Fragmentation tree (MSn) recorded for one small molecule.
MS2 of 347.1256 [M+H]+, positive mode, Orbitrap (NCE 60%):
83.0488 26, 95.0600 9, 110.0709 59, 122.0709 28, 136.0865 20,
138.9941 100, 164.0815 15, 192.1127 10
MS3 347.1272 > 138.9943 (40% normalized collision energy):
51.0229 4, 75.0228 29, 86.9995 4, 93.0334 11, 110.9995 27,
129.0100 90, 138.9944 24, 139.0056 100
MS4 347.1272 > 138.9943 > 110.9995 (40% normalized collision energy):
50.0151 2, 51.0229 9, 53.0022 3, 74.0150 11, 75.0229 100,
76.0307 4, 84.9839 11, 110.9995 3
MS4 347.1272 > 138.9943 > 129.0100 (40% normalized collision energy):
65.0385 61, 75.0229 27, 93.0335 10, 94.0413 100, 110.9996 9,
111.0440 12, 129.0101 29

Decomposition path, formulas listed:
C17H20ClN4O2+ -(C10H16N4O)-> C7H4ClO+ -(CO)-> C6H4Cl+
- Which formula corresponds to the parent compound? C17H19ClN4O2
- Resolved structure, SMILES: Cc1nccc(NC2COCCC2NC(=O)c2ccc(Cl)cc2)n1
